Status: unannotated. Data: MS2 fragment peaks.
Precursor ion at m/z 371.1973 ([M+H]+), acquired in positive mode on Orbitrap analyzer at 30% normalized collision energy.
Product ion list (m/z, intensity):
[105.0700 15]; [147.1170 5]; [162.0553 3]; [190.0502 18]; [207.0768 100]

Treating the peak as [M+H]+ leaves a neutral of 371.1973 - 1.0073 = 370.1900 Da.
Within 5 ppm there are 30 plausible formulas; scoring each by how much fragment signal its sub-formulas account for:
C21H26N2O4 +2.1 ppm, 100%
C19H28F2N2OS +2.7 ppm, 98%
C15H27N6O3P +4.9 ppm, 100%
Fragment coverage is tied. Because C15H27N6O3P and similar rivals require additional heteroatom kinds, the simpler C21H26N2O4 is chosen (+2.1 ppm; RDBE 10).
Formulas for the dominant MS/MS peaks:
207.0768 C10H11N2O3+, loss of C11H16O
190.0502 C10H8NO3+, loss of C11H19NO
147.1170 C11H15+, loss of C10H12N2O4
105.0700 C8H9+, loss of C13H18N2O4
Based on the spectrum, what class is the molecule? Benzoxazines / Benzoxazinones
Formula C21H26N2O4 - structure O=C1COc2c(C(O)CNC(C)(C)Cc3ccccc3C)ccc(O)c2N1.
